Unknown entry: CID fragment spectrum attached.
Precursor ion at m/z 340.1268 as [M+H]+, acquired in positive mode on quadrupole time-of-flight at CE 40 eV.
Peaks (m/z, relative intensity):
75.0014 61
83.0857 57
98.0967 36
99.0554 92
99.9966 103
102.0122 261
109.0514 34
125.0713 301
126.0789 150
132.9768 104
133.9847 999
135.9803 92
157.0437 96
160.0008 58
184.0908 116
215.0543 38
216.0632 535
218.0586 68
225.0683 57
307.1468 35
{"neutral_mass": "339.1188", "precursor_ion": "C14H22N5OS2+", "fragments": "216.0632 C8H14N3S2+, 133.9847 C2H4N3S2+, 125.0713 C6H9N2O+", "formula": "C14H21N5OS2", "rdbe": "7", "groups": "thioether", "smiles": "CCc1nnc(C(C)Sc2nnc(NC3CCCCC3)s2)o1"}
